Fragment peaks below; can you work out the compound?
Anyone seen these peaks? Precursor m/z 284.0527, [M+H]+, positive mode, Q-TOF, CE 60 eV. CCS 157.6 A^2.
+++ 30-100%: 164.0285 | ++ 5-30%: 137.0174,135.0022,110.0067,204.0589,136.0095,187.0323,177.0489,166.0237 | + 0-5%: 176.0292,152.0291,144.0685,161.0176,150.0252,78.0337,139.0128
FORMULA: C11H13N3O2S2
SMILES: CS(=O)(=O)C1CCN(c2ncnc3ccsc23)C1
